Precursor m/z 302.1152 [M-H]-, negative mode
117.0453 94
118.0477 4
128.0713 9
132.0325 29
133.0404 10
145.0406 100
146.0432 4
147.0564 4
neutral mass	303.1219
formula	C15H17N3O4
fragments	145.0406 C8H5N2O-, 133.0404 C7H5N2O-, 132.0325 C7H4N2O-, 128.0713 C6H10NO2-, 117.0453 C7H5N2-
smiles	O=C(O)C1CCCN(C(=O)Cn2c(=O)[nH]c3ccccc32)C1
instrument	Bruker timsTOF Pro 2
collision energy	60 eV
ccs	162.9
